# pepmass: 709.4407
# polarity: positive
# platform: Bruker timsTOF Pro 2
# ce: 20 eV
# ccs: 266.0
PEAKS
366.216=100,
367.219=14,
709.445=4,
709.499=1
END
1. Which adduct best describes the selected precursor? [2M+Na]+
2. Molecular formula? C20H29N3O2
3. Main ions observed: 366.216 C20H29N3NaO2+
